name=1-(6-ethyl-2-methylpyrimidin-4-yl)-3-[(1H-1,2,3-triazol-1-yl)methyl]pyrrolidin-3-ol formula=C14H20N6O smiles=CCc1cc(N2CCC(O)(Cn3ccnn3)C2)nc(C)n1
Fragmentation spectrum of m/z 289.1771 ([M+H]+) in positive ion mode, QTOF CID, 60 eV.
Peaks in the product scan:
80.050 6
81.070 5
107.061 39
108.068 9
108.081 9
109.076 5
121.076 6
122.084 19
123.092 12
137.108 7
147.093 6
150.103 35
161.108 7
162.106 10
164.119 14
174.104 7
176.119 7
188.119 14
189.127 29
204.150 100
